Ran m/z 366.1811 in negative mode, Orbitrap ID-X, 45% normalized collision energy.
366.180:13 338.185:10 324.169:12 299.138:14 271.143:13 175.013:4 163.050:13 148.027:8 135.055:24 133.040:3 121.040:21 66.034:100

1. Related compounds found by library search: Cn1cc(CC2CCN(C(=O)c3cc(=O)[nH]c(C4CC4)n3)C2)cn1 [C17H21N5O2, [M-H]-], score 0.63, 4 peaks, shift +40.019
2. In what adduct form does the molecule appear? [M-H]-
3. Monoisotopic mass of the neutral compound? 367.1896
4. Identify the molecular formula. C21H25N3O3
5. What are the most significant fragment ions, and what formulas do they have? 135.055 C7H7N2O-; 121.040 C6H5N2O-; 66.034 C4H4N-
6. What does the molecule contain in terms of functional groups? amide, lactam, benzene ring
7. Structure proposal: O=C(CC1(Cn2cccc2)CCCCC1)Nc1ccc2c(c1)OCC(=O)N2
